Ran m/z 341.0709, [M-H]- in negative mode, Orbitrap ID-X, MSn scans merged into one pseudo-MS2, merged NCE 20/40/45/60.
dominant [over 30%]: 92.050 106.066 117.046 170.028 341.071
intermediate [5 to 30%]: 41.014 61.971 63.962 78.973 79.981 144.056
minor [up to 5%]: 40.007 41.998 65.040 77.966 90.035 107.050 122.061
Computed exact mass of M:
342.0787
Which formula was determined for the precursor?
C16H13N4O3S-
Annotated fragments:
170.028 C7H8NO2S-, 79.981 H2NO2S-, 78.973 HNO2S-
State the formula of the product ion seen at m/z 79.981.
H2NO2S-
What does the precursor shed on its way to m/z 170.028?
C9H5N3O
Formula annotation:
C16H14N4O3S
From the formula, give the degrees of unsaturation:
12
What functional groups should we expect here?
amide; sulfonamide; benzene ring
Predicted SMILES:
Cc1ccc(S(=O)(=O)NC(=O)c2cnn(-c3ccccc3)n2)cc1
